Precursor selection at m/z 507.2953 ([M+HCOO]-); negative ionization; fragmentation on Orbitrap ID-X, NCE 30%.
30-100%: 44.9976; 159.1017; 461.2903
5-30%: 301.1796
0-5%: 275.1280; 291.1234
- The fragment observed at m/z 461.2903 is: C27H41O6-
- MolecularFormula: C27H42O6
- Ring/double-bond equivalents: 7
- Which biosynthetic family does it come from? Terpenoids / Steroids / Ecdysteroids
- Name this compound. Podecdysone B
- Top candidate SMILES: CC(C)(O)CCC(O)C(C)(O)C1CC=C2C3=C(CCC21C)C1(C)CC(O)C(O)CC1C(=O)C3
- Taxa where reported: Niedenzuella multiglandulosa
